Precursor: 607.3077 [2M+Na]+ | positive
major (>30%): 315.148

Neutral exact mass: 292.1587
What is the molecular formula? C16H21FN2O2
Assign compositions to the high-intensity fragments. 315.148 C16H21FN2NaO2+
MS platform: Bruker timsTOF Pro 2
CE: 40 eV
Collision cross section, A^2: 246.5
